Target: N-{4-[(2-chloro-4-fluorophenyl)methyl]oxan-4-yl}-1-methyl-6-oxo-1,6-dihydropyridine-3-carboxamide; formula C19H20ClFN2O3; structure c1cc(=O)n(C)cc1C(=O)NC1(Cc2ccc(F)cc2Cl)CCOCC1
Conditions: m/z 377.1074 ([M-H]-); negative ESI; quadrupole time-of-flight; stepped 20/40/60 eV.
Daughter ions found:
|m/e|int|
|:-:|:-:|
|377.1074|100|
|233.0936|19|
|203.0822|40|
|188.0582|5|
|173.0355|3|
|150.0548|7|
|143.0072|73|
|108.0457|3|
CCS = 187.5
